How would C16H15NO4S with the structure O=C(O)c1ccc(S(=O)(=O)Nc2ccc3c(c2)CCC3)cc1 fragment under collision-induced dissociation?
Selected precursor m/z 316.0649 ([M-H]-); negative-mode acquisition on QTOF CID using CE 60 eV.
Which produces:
76.031 22
93.034 30
129.057 10
130.066 45
132.081 100
139.993 9
204.081 19
205.089 14
206.097 66
208.113 18
